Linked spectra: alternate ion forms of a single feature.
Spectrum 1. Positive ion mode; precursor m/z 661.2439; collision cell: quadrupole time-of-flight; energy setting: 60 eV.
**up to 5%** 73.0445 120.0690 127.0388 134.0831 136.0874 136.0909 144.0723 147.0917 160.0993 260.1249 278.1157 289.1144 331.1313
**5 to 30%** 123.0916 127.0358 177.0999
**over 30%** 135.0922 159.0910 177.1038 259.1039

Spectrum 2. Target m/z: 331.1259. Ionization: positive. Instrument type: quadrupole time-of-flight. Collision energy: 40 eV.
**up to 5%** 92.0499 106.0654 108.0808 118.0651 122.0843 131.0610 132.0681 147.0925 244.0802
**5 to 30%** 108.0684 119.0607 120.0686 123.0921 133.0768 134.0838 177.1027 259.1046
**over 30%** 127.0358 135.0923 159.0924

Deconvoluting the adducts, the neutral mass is 330.1183 from 661.2439 as [2M+H]+; 330.1186 from 331.1259 as [M+H]+.
Assigned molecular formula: C18H16F2N2O2. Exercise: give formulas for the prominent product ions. from the [2M+H]+ precursor, 260.1249 C16H16F2N+; 259.1039 C15H13F2N2+; 159.0910 C10H11N2+; 135.0922 C8H11N2+; 127.0358 C7H5F2+. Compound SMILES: CN1C(=O)CCN(C(=O)Cc2cccc(F)c2F)c2ccccc21.
